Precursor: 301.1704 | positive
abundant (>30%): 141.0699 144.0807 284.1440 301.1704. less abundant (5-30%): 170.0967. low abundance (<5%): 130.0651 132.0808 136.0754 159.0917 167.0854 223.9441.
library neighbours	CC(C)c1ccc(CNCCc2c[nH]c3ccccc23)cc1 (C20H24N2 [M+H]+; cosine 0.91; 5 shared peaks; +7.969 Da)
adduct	[M+H]+
neutral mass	300.1626
formula	C21H20N2
fragments	284.1440 C21H18N+; 170.0967 C12H12N+; 144.0807 C10H10N+; 141.0699 C11H9+
smiles	c1ccc2c(CNCCc3c[nH]c4ccccc34)cccc2c1
instrument	Orbitrap ID-X
collision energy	NCE 15%
